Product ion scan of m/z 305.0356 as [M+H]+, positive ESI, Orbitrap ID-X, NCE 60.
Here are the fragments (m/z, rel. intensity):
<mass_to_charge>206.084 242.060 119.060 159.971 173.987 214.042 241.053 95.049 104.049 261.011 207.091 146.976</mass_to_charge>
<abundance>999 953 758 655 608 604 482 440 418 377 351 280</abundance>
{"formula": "C14H10Cl2N4", "precursor_ion": "C14H11Cl2N4+", "fragments": "146.976 C6H5Cl2+", "smiles": "Nc1c(-c2ccc(Cl)cc2Cl)nnn1-c1ccccc1"}
